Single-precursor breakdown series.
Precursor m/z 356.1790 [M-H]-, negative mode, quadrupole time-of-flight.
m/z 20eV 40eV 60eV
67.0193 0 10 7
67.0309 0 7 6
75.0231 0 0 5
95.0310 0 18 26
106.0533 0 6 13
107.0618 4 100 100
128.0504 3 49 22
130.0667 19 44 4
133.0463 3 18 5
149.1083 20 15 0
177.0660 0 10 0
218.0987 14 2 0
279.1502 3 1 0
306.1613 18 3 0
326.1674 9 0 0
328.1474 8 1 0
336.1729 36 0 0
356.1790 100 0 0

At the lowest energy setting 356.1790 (C20H23FN3O2-) is the base peak; at the highest, 107.0618 (C6H7N2-) is.
Question: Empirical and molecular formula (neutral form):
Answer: C20H24FN3O2
Question: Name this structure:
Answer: (2S,3S)-N-[2-(2-fluorophenyl)cyclopropyl]-2-[1-(propan-2-yl)-1H-pyrazol-5-yl]oxolane-3-carboxamide
Question: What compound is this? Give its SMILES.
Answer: c1(C2CC2NC(=O)C2CCOC2c2ccnn2C(C)C)ccccc1F
